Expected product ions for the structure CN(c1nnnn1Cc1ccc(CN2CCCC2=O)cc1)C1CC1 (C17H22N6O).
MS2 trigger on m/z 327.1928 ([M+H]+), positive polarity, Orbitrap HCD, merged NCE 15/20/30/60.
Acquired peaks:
- intense (30-100%): 188.107 [C12H14NO+]
- moderate (5-30%): 69.033 [C4H5O+]	103.054 [C8H7+]	105.070 [C8H9+]	120.081 [C8H10N+]	132.081 [C9H10N+]	160.112 [C11H14N+]	327.192 [C17H23N6O+]
